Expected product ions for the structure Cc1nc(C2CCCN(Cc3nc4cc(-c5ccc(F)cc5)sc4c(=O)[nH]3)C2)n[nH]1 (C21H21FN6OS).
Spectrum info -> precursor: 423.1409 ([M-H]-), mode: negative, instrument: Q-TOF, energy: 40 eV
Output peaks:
| m/z | rel. int. | ion |
|---|---|---|
| 136.087 | 3 | C7H10N3- |
| 202.013 | 3 |  |
| 245.019 | 3 | C12H6FN2OS- |
| 258.027 | 38 |  |
| 272.030 | 4 | C13H7FN3OS- |
| 274.045 | 56 | C13H9FN3OS- |
| 284.029 | 3 |  |
| 286.045 | 13 | C14H9FN3OS- |
| 300.061 | 4 | C15H11FN3OS- |
| 312.059 | 2 |  |
| 326.077 | 6 | C17H13FN3OS- |
| 340.092 | 9 | C18H15FN3OS- |
| 354.108 | 2 |  |
| 367.104 | 2 |  |
| 380.133 | 2 |  |
| 395.134 | 36 |  |
| 421.126 | 2 |  |
| 423.140 | 100 | C21H20FN6OS- |
Ion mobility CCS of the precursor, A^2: 205.2
